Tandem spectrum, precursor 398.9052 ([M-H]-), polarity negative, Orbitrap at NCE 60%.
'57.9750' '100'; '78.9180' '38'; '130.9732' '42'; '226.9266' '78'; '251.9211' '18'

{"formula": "C12H9BrN4OS3", "smiles": "Cc1nnc(SCC(=O)Nc2nc3ccc(Br)cc3s2)s1"}
